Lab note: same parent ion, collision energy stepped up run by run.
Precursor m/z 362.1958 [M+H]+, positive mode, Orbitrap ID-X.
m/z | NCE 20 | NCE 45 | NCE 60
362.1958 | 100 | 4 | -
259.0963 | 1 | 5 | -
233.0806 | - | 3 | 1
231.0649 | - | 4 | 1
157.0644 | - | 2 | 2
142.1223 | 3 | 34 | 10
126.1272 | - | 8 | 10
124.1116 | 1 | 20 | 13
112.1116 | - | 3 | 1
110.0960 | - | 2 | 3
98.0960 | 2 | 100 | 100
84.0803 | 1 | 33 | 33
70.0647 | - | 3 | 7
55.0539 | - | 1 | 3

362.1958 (C20H28NO5+) dominates at low energy and 98.0960 (C6H12N+) at high energy.
Q: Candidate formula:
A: C20H27NO5
Q: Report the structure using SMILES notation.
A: CCOC(=O)c1oc2cccc(OCC(O)CN3CCCCC3)c2c1C
Q: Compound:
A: Ethyl 4-(2-hydroxy-3-(1-piperidinyl)propoxy)-3-methyl-1-benzofuran-2-carboxylate
